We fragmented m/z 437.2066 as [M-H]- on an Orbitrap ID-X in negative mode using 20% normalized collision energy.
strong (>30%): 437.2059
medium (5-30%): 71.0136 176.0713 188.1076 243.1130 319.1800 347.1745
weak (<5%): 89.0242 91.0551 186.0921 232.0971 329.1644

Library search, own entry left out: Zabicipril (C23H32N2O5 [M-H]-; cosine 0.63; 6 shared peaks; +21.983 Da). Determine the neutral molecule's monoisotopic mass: 438.2155. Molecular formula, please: C25H30N2O5. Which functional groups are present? carboxylic acid, ester, amide, secondary amine, benzene ring. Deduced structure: CCOC(=O)C(CCc1ccccc1)NC(C)C(=O)N1Cc2ccccc2CC1C(=O)O. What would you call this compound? quinapril.
